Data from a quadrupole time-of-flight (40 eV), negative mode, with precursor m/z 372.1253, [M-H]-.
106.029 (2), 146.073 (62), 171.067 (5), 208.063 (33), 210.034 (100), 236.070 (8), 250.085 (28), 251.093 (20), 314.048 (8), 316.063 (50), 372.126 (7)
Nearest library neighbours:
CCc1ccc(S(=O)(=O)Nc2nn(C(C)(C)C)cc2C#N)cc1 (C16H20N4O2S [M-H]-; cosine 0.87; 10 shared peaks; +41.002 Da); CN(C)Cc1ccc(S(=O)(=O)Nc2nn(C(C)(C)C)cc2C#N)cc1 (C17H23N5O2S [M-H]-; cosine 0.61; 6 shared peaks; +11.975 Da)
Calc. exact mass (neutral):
373.1321
Predicted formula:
C16H19N7O2S
Top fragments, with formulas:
316.063 C12H10N7O2S-; 210.034 C8H8N3O2S-; 146.073 C8H8N3-
Assigned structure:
Cc1nn(C)c2ncc(S(=O)(=O)Nc3nn(C(C)(C)C)cc3C#N)cc12
